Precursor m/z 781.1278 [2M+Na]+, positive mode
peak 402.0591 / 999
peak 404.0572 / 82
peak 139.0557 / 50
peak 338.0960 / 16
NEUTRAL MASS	379.0690
FORMULA	C18H15F2NO4S
FRAGMENTS	139.0557 C8H8FO+
SMILES	COc1ccc(CS(=O)(=O)Cc2coc(-c3ccc(F)cc3)n2)cc1F
INSTRUMENT	Bruker timsTOF Pro 2
COLLISION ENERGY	40 eV
CCS	256.9
